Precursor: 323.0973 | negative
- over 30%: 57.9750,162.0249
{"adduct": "[M-H]-", "formula": "C17H16N4OS", "rdbe": "12", "smiles": "Cc1cc(C(=O)Nc2nc3c(C)cccc3s2)nc(C2CC2)n1", "name": "2-cyclopropyl-6-methyl-N-(4-methyl-1,3-benzothiazol-2-yl)pyrimidine-4-carboxamide", "instrument": "Orbitrap ID-X", "collision_energy": "NCE 60"}
